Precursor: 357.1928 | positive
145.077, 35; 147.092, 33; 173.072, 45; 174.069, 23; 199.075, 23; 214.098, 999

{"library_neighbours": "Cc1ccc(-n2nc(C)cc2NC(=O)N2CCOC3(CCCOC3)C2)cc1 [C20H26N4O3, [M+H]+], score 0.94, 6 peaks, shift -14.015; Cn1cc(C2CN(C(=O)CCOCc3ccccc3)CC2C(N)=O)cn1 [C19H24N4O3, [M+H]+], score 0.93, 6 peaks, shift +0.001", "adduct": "[M+H]+", "formula": "C19H24N4O3", "fragments": "214.098 C12H12N3O+", "smiles": "Cc1ccc(-n2nc(C)cc2NC(=O)N2CCOC3(CCOC3)C2)cc1", "instrument": "Bruker timsTOF Pro 2", "collision_energy": "40 eV", "ccs": "182.9"}
